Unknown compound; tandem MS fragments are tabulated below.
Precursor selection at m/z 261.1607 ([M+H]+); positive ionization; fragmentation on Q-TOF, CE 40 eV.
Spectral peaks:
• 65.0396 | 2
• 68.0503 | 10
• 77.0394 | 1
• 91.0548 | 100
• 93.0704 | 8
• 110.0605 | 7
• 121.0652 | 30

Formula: C15H20N2O2
Smiles: COc1ccccc1CN(C)Cc1c(C)noc1C
